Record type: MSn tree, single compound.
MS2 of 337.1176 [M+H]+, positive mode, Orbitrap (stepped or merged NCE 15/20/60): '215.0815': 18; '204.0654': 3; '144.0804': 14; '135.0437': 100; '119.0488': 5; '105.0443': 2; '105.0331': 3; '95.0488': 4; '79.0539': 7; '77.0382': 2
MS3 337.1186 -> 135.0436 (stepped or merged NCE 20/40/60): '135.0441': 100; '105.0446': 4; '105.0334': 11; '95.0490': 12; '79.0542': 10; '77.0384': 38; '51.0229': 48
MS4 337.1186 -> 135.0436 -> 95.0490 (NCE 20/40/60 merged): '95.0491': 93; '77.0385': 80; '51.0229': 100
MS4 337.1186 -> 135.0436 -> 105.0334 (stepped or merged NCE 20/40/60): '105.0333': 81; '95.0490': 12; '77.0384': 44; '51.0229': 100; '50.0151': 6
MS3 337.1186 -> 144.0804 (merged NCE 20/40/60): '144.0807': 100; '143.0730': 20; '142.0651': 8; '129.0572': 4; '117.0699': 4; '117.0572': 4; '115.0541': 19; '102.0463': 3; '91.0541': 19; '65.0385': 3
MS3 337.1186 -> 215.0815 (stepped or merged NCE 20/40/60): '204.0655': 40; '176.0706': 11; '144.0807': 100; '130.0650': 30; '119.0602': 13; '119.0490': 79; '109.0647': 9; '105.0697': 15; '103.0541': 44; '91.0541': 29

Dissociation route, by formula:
C19H17N2O4+ -(C11H10N2O2)-> C8H7O2+ -(C2O)-> C6H7O+
C19H17N2O4+ -(C11H10N2O2)-> C8H7O2+ -(CH2O)-> C7H5O+
C19H17N2O4+ -(C9H7NO4)-> C10H10N+
C19H17N2O4+ -(C7H6O2)-> C12H11N2O2+
{"formula": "C19H16N2O4", "smiles": "Cc1ccc(-c2cc(C(=O)NCc3ccc4c(c3)OCO4)no2)cc1"}
